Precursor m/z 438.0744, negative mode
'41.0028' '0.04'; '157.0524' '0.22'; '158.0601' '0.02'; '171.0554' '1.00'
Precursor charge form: [M-H]-
Formulas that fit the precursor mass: C19H16F3N3O4S (+0.7 ppm), C14H17ClF3N7O2S (+2.7 ppm), C12H28Cl2N5O2PS2 (+4.0 ppm), C16H17N5O8S (+4.3 ppm); 145 CHNOPSFCl formulas within 5 ppm
Determine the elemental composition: C19H16F3N3O4S
Identify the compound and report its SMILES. O=c1ccc(-c2ccccc2)nn1CCNS(=O)(=O)c1ccc(OC(F)(F)F)cc1
MS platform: Orbitrap ID-X
Collision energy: NCE 60%
